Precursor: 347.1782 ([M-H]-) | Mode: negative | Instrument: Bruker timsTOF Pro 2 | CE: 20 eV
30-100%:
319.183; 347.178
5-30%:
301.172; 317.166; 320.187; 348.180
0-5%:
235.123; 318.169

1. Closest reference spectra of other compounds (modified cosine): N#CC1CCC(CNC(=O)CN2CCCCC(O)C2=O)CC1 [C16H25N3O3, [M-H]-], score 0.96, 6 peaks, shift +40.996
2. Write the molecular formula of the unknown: C19H25FN2O3
3. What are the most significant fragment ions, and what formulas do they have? 319.183 C18H24FN2O2-; 317.166 C18H22FN2O2-; 301.172 C18H22FN2O-
4. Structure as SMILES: O=C(CN1CCCCC(O)C1=O)NCC1(Cc2ccc(F)cc2)CC1
5. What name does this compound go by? N-({1-[(4-fluorophenyl)methyl]cyclopropyl}methyl)-2-(3-hydroxy-2-oxoazepan-1-yl)acetamide
